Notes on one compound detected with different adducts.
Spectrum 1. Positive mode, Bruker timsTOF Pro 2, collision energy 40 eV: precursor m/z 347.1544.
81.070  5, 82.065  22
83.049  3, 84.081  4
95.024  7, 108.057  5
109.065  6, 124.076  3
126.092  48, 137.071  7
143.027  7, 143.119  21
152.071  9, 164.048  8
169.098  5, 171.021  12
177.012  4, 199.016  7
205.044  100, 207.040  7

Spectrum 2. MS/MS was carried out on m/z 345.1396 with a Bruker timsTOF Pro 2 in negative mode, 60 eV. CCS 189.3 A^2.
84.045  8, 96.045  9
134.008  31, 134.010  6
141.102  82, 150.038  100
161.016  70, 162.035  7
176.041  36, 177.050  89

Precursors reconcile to 346.1471 from 347.1544 as [M+H]+, 346.1469 from 345.1396 as [M-H]-.
1. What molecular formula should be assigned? C17H22N4O2S
2. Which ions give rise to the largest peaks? from the [M+H]+ precursor, 205.044 C10H9N2OS+, 152.071 C8H10NO2+, 143.119 C7H15N2O+, 126.092 C7H12NO+, 82.065 C5H8N+
3. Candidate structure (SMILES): CCc1ccc2nc(NC(=O)N3CCC(CC(N)=O)CC3)sc2c1
